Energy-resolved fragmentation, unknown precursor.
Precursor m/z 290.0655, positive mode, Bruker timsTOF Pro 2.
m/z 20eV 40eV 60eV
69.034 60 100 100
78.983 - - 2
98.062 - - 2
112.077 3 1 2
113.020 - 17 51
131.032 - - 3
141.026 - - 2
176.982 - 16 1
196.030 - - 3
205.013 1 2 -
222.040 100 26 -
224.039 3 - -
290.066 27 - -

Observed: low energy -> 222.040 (C8H10F2NO2S+) base peak; high energy -> 69.034 (C4H5O+) base peak.
Fragmented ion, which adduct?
[M+H]+
What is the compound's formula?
C12H13F2NO3S
Proposed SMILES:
c1cc(F)c(F)cc1S(=O)(=O)CCNC(=O)C1CC1
